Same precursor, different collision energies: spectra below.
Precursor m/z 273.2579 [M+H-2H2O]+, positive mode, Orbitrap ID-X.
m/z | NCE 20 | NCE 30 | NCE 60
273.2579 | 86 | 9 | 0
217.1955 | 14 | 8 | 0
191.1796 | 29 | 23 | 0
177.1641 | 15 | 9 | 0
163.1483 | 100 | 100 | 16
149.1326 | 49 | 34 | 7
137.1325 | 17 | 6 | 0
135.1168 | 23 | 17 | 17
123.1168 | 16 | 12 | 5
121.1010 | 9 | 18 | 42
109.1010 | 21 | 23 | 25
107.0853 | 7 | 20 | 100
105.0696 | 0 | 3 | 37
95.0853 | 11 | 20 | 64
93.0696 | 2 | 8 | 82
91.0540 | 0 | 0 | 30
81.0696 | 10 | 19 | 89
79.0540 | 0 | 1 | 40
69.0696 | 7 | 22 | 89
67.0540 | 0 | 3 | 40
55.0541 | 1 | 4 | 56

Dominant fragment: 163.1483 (C12H19+) at low energy, 107.0853 (C8H11+) at high energy.
Question: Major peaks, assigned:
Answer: 217.1955 C16H25+, 191.1796 C14H23+, 177.1641 C13H21+, 163.1483 C12H19+, 149.1326 C11H17+, 137.1325 C10H17+, 135.1168 C10H15+, 123.1168 C9H15+
Question: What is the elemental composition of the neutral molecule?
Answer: C20H36O2
Question: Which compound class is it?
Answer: Diterpenoids
Question: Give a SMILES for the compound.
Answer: C=CC(C)(O)CCC1C(C)(O)CCC2C(C)(C)CCCC21C
Question: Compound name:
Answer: Sclareol
